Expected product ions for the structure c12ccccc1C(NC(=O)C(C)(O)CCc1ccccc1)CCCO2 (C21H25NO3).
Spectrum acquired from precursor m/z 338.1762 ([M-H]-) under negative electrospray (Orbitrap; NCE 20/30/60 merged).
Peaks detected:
93.0346 55 C6H5O-
120.0458 8 C7H6NO-
131.0507 8 C9H7O-
147.0817 89 C10H11O-
159.0444 6
162.0926 5 C10H12NO-
175.0770 5 C11H11O2-
192.1033 10 C11H14NO2-
338.1761 100 C21H24NO3-
